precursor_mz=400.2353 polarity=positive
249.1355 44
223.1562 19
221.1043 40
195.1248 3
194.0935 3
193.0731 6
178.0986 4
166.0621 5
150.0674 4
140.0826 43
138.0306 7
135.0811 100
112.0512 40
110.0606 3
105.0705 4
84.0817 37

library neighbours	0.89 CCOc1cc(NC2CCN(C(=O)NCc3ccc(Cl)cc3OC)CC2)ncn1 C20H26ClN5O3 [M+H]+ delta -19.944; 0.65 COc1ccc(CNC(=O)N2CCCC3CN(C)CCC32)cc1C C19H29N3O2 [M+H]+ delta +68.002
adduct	[M+H]+
neutral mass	399.2270
candidate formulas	C13H31ClFN9O2 (+1.7 ppm), C21H29N5O3 (+2.5 ppm), C16H35FN3O5P (-4.5 ppm), C16H38ClN5S2 (+5.8 ppm), C21H32ClF2N3 (+6.9 ppm); 53 CHNOPSFCl formulas within 10 ppm
formula	C21H29N5O3
rdbe	10
groups	methoxy, urea, benzene ring, piperidine, pyrimidine
smiles	CCOc1cc(NC2CCN(C(=O)NCc3cc(C)cc(OC)c3)CC2)ncn1
instrument	Bruker timsTOF Pro 2
collision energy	40 eV
ccs	188.2
